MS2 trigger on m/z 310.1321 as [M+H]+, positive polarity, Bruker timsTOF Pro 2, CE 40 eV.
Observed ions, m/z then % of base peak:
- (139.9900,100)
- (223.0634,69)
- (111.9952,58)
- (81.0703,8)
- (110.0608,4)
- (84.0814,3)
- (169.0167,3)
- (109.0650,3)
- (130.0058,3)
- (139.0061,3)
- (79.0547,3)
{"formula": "C15H20ClN3O2", "smiles": "CCNC(=O)CC1CCCCN1C(=O)c1ncccc1Cl"}
